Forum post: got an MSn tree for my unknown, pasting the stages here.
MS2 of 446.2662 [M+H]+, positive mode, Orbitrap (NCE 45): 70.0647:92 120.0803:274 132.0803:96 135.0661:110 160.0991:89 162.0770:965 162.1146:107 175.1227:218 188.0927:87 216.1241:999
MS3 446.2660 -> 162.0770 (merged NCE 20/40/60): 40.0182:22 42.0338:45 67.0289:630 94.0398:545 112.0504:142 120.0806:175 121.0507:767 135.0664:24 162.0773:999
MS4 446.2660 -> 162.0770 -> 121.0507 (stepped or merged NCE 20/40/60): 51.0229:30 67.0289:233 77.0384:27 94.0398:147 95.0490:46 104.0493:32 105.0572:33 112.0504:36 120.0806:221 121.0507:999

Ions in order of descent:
C25H32N7O+ -(C18H24N2O)-> C7H8N5+ -(C2H3N)-> C5H5N4+
Which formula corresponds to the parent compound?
C25H31N7O
Tentative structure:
Cc1nnc2ccc(N3CCC(OCC#CCN4CCN(c5ccccc5)CC4)CC3)nn12
